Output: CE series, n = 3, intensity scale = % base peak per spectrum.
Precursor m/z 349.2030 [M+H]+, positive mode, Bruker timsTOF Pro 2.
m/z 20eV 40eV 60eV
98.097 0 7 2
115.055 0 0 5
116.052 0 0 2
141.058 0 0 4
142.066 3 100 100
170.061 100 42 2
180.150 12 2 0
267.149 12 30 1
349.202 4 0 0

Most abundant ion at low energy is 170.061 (C11H8NO+); at high energy it is 142.066 (C10H8N+).
1. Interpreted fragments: 267.149 C17H19N2O+, 180.150 C10H18N3+, 170.061 C11H8NO+, 142.066 C10H8N+
2. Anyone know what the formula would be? C21H24N4O
3. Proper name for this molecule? 1-{2-[(4-methyl-1H-pyrazol-1-yl)methyl]piperidin-1-yl}-2-(quinolin-8-yl)ethan-1-one
4. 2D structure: Cc1cnn(CC2CCCCN2C(=O)Cc2cccc3cccnc23)c1
